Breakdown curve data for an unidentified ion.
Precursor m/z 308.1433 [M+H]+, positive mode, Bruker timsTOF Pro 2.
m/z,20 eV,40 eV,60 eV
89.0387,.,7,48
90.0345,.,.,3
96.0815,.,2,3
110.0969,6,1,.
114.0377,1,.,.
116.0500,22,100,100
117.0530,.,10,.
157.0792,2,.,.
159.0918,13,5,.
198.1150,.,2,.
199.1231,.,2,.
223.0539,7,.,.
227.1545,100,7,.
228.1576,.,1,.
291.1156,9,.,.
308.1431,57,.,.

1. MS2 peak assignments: 116.0500 C8H6N+, 89.0387 C7H5+
2. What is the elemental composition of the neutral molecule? C15H21N3O2S
3. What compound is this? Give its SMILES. CC(N)C1CCCN(S(=O)(=O)Cc2cccc(C#N)c2)C1
4. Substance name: 3-({[3-(1-aminoethyl)piperidin-1-yl]sulfonyl}methyl)benzonitrile
